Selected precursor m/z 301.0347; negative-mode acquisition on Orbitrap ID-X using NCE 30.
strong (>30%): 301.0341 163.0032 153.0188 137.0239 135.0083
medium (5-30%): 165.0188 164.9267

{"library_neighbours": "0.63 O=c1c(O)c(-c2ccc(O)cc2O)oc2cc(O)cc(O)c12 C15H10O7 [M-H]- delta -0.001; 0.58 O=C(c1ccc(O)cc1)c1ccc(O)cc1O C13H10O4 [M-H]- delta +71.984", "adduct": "[M-H]-", "candidate_formulas": "C10H17Cl2FN2OS (-1.0 ppm), C10H19ClO4S2 (+2.1 ppm), C15H10O7 (-2.2 ppm), C10H7N8O2P (-3.3 ppm); 31 CHNOPSFCl formulas within 5 ppm", "formula": "C15H10O7", "precursor_ion": "C15H9O7-", "rdbe": "11", "class": "Flavones", "np_class": "Shikimates and Phenylpropanoids > Flavonoids > Flavonols", "smiles": "O=c1c(O)c(-c2cc(O)c(O)c(O)c2)oc2cc(O)ccc12", "name": "Robinetin", "main_family": "Fabaceae"}
